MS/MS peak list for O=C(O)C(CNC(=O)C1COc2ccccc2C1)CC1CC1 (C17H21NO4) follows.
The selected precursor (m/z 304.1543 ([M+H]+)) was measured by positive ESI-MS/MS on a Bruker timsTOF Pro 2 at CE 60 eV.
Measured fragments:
105.0707,"100";
79.0546,"43";
103.0549,"31";
133.0659,"31";
77.0391,"18";
81.0695,"12";
91.0543,"4";
103.0610,"4";
115.0546,"4";
83.0731,"3";
131.0508,"2";
107.0490,"2"
CCS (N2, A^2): 166.4
